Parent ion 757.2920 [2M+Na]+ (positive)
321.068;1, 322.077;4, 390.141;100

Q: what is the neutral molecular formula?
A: C18H20F3N3O2
Q: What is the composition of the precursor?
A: C36H40F6N6NaO4+
Q: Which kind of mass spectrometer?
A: Bruker timsTOF Pro 2
Q: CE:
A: 60 eV
Q: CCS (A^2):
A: 259.3
